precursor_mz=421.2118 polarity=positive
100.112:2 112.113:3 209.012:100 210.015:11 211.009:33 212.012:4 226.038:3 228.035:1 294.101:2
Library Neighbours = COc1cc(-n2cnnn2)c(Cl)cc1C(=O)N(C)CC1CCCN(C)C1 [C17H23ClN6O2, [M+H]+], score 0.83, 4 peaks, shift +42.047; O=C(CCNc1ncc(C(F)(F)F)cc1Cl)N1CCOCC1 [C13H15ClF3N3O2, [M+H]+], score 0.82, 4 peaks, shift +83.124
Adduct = [M+H]+
Neutral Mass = 420.2041
Candidate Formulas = C20H29ClN6O2 (+1.1 ppm), C14H31ClF2N6O4 (-4.3 ppm), C13H34ClN6O5P (+6.8 ppm), C13H28N10O4S (+7.0 ppm), C11H28F3N10O2P (-9.8 ppm); 118 CHNOPSFCl formulas within 10 ppm
Formula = C20H29ClN6O2
Rdbe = 9
Smiles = COc1cc(-n2cnnn2)c(Cl)cc1C(=O)NCC(C(C)C)N1CCC(C)CC1
Name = 5-chloro-2-methoxy-N-[3-methyl-2-(4-methylpiperidin-1-yl)butyl]-4-(1H-1,2,3,4-tetrazol-1-yl)benzamide
Instrument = Bruker timsTOF Pro 2
Collision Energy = 40 eV
Ccs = 210.2
